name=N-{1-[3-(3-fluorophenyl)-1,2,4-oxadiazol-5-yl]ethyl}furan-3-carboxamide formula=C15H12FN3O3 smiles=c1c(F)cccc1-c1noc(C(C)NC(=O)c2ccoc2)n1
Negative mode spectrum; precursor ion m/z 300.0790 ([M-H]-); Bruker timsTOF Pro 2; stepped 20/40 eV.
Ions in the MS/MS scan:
-----
108.0474 / 13
109.0315 / 7
110.0249 / 52 [C5H4NO2-]
136.0401 / 20 [C7H6NO2-]
136.0433 / 5
152.0327 / 4
179.0445 / 100
179.0487 / 28
-----
